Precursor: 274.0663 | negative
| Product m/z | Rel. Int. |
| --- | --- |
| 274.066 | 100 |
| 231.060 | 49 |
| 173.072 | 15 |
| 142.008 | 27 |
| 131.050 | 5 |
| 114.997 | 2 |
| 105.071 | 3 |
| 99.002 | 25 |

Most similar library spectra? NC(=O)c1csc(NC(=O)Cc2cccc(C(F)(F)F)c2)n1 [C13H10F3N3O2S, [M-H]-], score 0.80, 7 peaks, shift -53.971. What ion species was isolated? [M-H]-. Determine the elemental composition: C13H13N3O2S. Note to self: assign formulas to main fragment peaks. 231.060 C12H11N2OS-; 142.008 C4H4N3OS-; 99.002 C3H3N2S-. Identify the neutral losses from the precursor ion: CHNO (isocyanic acid) to 231.060. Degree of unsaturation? 9. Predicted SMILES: Cc1ccccc1CC(=O)Nc1nc(C(N)=O)cs1. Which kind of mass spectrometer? Bruker timsTOF Pro 2. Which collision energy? 20/40/60 eV combined.
